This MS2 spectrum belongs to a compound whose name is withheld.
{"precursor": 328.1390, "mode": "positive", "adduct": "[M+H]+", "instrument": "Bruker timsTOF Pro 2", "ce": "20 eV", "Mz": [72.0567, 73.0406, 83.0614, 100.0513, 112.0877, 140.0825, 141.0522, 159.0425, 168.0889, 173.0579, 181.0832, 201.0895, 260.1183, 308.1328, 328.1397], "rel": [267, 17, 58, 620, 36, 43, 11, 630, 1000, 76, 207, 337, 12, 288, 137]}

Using [M+H]+, the arithmetic 328.1390 - 1.0073 gives 327.1317 Da for M.
Within 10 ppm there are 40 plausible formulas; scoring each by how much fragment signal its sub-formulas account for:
C11H17F4N5O2 -0.3 ppm, 94%
C12H21F3N3O2P -1.9 ppm, 94%
C14H16F3N5O +3.1 ppm, 100%
C10H23FN5O2PS +7.1 ppm, 100%
Tie-break: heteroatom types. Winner C14H16F3N5O (+3.1 ppm, RDBE 8); runner-up C10H23FN5O2PS needs more element kinds.
Peak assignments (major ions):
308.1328 C14H16F2N5O+, loss of hydrogen fluoride (FH)
201.0895 C11H12F3+, loss of C3H5N5O
168.0889 C6H10N5O+, loss of C8H7F3
159.0425 C8H6F3+, loss of C6H11N5O
Bond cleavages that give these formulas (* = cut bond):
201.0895 *C(C)(C)Cc1ccc(C(F)(F)F)cc1
168.0889 *C(C)(C)NC(=O)Cn1cnnn1
159.0425 *Cc1ccc(C(F)(F)F)cc1
Answer: N-{2-methyl-1-[4-(trifluoromethyl)phenyl]propan-2-yl}-2-(1H-1,2,3,4-tetrazol-1-yl)acetamide; C14H16F3N5O; CC(C)(Cc1ccc(C(F)(F)F)cc1)NC(=O)Cn1cnnn1
